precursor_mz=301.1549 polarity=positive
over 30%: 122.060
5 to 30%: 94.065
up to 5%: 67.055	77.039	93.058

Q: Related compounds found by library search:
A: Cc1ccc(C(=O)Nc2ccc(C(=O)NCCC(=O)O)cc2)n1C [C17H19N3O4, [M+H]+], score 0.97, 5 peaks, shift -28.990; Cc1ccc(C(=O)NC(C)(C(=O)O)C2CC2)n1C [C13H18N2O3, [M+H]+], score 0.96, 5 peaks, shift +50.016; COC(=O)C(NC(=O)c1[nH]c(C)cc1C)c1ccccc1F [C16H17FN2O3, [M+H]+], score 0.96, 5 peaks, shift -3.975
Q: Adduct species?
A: [M+H]+
Q: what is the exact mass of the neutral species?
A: 300.1474
Q: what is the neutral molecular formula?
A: C17H20N2O3
Q: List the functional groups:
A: ester; amide; benzene ring
Q: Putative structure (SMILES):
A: CCOC(=O)C(NC(=O)c1[nH]c(C)cc1C)c1ccccc1
Q: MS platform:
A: Bruker timsTOF Pro 2
Q: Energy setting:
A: 40 eV
Q: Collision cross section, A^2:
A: 249.9
